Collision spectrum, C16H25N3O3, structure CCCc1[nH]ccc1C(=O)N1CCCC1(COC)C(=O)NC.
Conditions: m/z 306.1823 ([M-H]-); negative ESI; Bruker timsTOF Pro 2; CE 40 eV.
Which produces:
108.0823 0.56
125.0351 0.04
171.1139 1.00
216.1158 0.11
